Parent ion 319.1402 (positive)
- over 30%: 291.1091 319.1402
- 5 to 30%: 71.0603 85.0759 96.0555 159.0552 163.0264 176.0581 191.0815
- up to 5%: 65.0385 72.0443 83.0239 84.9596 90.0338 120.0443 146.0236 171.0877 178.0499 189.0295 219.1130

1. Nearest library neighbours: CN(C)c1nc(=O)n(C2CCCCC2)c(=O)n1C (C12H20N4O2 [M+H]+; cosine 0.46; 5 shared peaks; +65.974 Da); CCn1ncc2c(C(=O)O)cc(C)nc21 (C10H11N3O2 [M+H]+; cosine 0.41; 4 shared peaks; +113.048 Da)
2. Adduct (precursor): [M+H]+
3. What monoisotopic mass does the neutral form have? 318.1328
4. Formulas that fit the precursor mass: C15H18N4O4 (+0.4 ppm), C15H24ClFN2S (-1.1 ppm), C12H22ClF3N2O2 (+2.3 ppm), C9H19N8O3P (+3.6 ppm), C12H25ClF2N2OS (-4.7 ppm); 25 CHNOPSFCl formulas within 5 ppm
5. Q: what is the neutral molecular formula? C15H18N4O4
6. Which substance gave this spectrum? ethyl 4-{[4-(dimethylamino)-6-methoxy-1,3,5-triazin-2-yl]oxy}benzoate
7. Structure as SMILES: CCOC(=O)c1ccc(Oc2nc(OC)nc(N(C)C)n2)cc1
8. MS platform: Orbitrap ID-X, MSn scans merged into one pseudo-MS2
9. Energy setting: NCE 20/40/45/60 merged
